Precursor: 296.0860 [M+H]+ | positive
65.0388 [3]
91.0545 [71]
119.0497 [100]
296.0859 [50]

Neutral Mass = 295.0779
Candidate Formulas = C7H13F4N3O5 (-1.4 ppm), C16H13N3OS (+2.7 ppm), C8H17F3NO5P (-3.1 ppm), C6H17ClF2N5O2P (+3.7 ppm), C10H15F2N3O3S (-5.1 ppm); 42 CHNOPSFCl formulas within 10 ppm
Formula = C16H13N3OS
Smiles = Cc1ccc(C(=O)Nc2nc(-c3ccccc3)ns2)cc1
Instrument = Bruker timsTOF Pro 2
Collision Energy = 20/40/60 eV combined
Ccs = 167.9
